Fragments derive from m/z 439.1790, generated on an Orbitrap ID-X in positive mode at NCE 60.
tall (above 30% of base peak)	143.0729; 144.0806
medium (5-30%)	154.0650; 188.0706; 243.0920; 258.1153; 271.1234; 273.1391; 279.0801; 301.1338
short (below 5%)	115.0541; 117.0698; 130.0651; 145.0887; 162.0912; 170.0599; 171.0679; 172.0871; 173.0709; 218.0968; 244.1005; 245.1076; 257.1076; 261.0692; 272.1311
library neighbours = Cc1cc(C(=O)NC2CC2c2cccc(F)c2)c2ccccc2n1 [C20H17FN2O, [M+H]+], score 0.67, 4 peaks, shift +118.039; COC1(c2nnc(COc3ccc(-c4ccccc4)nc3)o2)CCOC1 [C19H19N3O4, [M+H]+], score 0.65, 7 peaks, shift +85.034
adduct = [M+H]+
candidate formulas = C23H26N4O3S (-1.9 ppm), C15H34Cl2FN4O3P (-2.8 ppm), C23H23F5N2O (-3.0 ppm), C17H31ClN4O5S (+3.1 ppm), C11H23F5N10OS (+4.6 ppm); 101 CHNOPSFCl formulas within 5 ppm
formula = C23H26N4O3S
smiles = CCn1c(C(=O)NCCc2c[nH]c3ccccc23)cc2cc(S(=O)(=O)N(C)C)ccc21
name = 5-(DIMETHYLSULFAMOYL)-1-ETHYL-N-[2-(1H-INDOL-3-YL)ETHYL]-1H-INDOLE-2-CARBOXAMIDE
